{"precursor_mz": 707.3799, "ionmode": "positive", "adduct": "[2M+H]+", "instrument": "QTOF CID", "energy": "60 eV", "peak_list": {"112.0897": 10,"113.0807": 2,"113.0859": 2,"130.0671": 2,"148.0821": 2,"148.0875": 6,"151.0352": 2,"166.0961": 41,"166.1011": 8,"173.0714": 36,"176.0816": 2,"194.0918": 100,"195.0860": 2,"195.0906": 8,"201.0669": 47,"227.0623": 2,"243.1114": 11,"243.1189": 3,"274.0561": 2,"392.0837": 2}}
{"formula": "C19H23N5O2", "rdbe": "11", "smiles": "N(C(=O)CCc1nc(-c2ccc(C(C)C)cc2)no1)c1cc(CC)n[nH]1"}
